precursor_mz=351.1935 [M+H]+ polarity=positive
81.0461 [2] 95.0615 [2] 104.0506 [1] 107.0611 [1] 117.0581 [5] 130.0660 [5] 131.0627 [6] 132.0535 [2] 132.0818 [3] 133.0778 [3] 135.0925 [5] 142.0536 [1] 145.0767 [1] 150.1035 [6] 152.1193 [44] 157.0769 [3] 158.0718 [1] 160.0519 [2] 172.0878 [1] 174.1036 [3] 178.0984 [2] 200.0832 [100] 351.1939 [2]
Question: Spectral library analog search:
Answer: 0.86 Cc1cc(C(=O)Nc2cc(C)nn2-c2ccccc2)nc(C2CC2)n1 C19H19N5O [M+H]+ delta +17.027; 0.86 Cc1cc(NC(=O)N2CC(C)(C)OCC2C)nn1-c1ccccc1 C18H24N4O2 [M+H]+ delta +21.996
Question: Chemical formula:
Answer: C19H22N6O
Question: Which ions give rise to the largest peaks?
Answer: 200.0832 C11H10N3O+, 152.1193 C8H14N3+, 150.1035 C8H12N3+
Question: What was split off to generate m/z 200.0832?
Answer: C8H13N3
Question: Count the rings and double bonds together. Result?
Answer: 12
Question: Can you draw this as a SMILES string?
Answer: Cc1cc(NC(=O)N2CCC(c3ccn[nH]3)CC2)nn1-c1ccccc1
Question: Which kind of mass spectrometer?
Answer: Bruker timsTOF Pro 2
Question: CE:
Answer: 20/40/60 eV combined
Question: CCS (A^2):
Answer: 192.9
